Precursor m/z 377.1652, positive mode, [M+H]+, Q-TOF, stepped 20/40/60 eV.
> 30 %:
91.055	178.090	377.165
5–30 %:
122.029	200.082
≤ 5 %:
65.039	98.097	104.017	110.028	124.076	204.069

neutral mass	376.1569
precursor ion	C18H25N4O3S+
fragments	178.090 C7H16NO2S+; 122.029 C3H8NO2S+; 91.055 C7H7+
diagnostic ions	91.055 = benzyl/tropylium
formula	C18H24N4O3S
rdbe	9
groups	urea; benzene ring; pyrazole
smiles	CC1(C)CCN(C(=O)Nc2cnn(Cc3ccccc3)c2)CCS1(=O)=O
